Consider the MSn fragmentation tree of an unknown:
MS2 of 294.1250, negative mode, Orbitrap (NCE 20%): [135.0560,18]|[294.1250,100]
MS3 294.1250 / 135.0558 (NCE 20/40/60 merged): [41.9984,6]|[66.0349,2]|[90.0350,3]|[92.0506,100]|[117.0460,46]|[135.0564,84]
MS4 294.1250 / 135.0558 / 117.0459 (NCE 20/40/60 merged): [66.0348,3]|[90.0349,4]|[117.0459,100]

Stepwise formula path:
C17H16N3O2-, minus C10H9NO gives C7H7N2O-, minus H2O gives C7H5N2-
Q: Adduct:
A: [M-H]-
Q: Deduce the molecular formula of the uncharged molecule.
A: C17H17N3O2
Q: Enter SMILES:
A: NC(=O)c1ccc(NC(=O)C2Cc3ccccc3CN2)cc1
